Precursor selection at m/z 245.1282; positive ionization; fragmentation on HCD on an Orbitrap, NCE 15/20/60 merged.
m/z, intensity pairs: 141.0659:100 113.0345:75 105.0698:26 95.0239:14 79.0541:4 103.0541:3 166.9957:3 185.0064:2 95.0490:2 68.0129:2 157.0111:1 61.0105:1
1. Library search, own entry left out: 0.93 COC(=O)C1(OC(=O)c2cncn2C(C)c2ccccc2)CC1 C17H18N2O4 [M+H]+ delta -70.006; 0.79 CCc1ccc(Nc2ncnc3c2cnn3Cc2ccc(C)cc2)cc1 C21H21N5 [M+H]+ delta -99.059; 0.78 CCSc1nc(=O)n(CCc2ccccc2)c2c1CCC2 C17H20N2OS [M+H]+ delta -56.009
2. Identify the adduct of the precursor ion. [M+H]+
3. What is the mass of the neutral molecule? 244.1212
4. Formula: C14H16N2O2
5. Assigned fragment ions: 141.0659 C6H9N2O2+, 113.0345 C4H5N2O2+, 105.0698 C8H9+, 95.0239 C4H3N2O+, 79.0541 C6H7+
6. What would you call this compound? Etomidate
7. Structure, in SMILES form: CCOC(=O)c1cncn1C(C)c1ccccc1
